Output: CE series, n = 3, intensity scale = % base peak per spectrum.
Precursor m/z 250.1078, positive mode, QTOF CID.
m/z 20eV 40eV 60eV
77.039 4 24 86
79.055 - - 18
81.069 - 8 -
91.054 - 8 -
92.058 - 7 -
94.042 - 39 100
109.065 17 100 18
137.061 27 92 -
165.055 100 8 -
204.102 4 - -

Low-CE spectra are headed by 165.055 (C9H9O3+); high-CE spectra are headed by 94.042 (C6H6O+).
1. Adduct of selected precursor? [M+H]+
2. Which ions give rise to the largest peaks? 165.055 C9H9O3+; 137.061 C8H9O2+; 109.065 C7H9O+; 94.042 C6H6O+; 79.055 C6H7+; 77.039 C6H5+
3. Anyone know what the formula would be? C13H15NO4
4. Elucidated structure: COc1ccc(C(NC(=O)C2CC2)C(=O)O)cc1
